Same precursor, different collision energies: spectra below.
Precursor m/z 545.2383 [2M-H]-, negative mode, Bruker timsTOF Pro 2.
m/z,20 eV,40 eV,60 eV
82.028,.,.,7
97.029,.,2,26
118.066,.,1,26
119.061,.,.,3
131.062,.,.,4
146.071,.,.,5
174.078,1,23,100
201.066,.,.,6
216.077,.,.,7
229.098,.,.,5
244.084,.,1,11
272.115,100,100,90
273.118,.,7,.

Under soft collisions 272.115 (C13H14N5O2-) leads; under hard collisions 174.078 (C8H8N5-) leads.
Identify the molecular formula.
C13H15N5O2
Structure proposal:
O=C(Nc1ccc(Cc2nnn[nH]2)cc1)C1(O)CCC1
